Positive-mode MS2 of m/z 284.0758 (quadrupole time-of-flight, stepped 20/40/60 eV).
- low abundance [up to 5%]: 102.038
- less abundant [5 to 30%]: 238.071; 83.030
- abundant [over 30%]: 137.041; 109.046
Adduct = [M+H]+
Neutral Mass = 283.0678
Candidate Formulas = C13H14FNO3S (+2.4 ppm), C10H19Cl2N3S (+3.0 ppm), C11H16F3NS2 (+3.2 ppm), C11H14ClN5S (+9.5 ppm); 32 CHNOPSFCl formulas within 10 ppm
Formula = C13H14FNO3S
Diagnostic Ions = 109.046 = fluorobenzyl
Smiles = Cc1ccc(F)c(C(=O)NC2(C(=O)O)CCSC2)c1
